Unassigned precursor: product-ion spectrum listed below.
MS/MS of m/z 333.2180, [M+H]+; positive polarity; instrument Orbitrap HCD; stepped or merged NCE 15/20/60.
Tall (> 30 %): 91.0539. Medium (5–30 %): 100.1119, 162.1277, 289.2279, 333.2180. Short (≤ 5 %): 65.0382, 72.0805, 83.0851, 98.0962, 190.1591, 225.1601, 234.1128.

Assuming [M+H]+, subtracting the adduct gives 333.2180 - 1.0073 = 332.2107 Da for the neutral.
The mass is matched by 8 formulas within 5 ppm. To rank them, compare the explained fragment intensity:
C19H28N2O3 +2.2 ppm, 100%
C17H30F2N2S +2.9 ppm, 87%
C12H28N8OS +0.1 ppm, 86%
C16H29FN2O4 -1.2 ppm, 26%
C9H26F2N8O3 +3.4 ppm, 23%
Alternative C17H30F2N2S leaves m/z 289.2279 unexplained; C19H28N2O3 annotates it as C18H29N2O+.
Scoring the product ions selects C19H28N2O3 (mass error +2.2 ppm, RDBE 7).
Fragments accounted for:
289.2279 C18H29N2O+, loss of carbon dioxide (CO2)
162.1277 C11H16N+, loss of C8H13NO3
100.1119 C6H14N+, loss of C13H15NO3
91.0539 C7H7+, loss of C12H22N2O3; benzyl/tropylium
Hence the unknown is CC(C)C(NC(=O)OCc1ccccc1)C(=O)NC1CCCCC1, corresponding to C19H28N2O3.
